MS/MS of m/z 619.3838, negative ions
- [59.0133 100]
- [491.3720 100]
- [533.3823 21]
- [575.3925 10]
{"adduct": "[M-H]-", "neutral_mass": "620.3924", "candidate_formulas": "C35H56O9 (-2.2 ppm), C26H58F2N6O4S2 (-2.9 ppm), C25H56F3N8O2PS (-4.2 ppm), C36H52N4O5 (-4.3 ppm); 133 CHNOPSFCl formulas within 5 ppm", "formula": "C35H56O9", "smiles": "C=C(C)C(O)CCC(C)(O)C1(O)CCC2(C)C1C(OC(C)=O)CC1C3(C)CCC(OC(=O)CC(=O)O)C(C)(C)C3CCC12C", "instrument": "Orbitrap ID-X", "collision_energy": "NCE 15%"}
